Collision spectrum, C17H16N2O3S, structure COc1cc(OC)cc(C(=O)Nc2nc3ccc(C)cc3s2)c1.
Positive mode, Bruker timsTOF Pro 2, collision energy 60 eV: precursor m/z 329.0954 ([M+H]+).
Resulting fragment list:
msms = [(122.037,100),(77.039,43),(107.013,37),(79.018,17),(92.026,17),(137.060,16),(94.042,13),(107.050,9),(109.065,6),(79.055,4),(165.055,3),(66.046,2)]
